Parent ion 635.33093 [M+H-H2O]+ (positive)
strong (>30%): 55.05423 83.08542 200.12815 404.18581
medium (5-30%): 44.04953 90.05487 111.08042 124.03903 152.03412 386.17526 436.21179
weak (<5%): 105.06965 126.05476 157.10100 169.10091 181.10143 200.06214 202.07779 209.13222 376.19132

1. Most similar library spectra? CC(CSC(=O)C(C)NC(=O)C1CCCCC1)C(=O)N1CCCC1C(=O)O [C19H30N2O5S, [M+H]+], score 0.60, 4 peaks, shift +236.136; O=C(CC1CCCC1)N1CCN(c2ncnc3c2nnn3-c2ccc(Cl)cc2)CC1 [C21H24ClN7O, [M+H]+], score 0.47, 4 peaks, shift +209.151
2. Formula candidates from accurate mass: C30H55ClFN4O4PS (-1.8 ppm), C36H48N2O9 (-2.7 ppm), C23H46F5N10O4P (-2.9 ppm); 290 CHNOPSFCl formulas within 5 ppm
3. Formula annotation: C36H48N2O9
4. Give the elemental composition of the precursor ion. C36H47N2O8+
5. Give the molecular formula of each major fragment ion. 436.21179 C26H30NO5+; 404.18581 C25H26NO4+; 386.17526 C25H24NO3+; 200.12815 C10H18NO3+; 111.08042 C7H11O+; 90.05487 C3H8NO2+; 83.08542 C6H11+; 55.05423 C4H7+
6. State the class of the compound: Organic acids and derivatives / Carboxylic acids and derivatives
7. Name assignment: Hydroxymycotrienin A
8. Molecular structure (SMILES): C1(C)C(OC(=O)C(C)NC(=O)C2CCCCC2)CC=CC=CC=CC(OC)CC(=O)NC2=CC(=O)C(O)=C(CCC=C(C)C1O)C2=O
9. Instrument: Orbitrap ID-X, MSn scans merged into one pseudo-MS2
10. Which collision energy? stepped or merged NCE 15/20/40/60
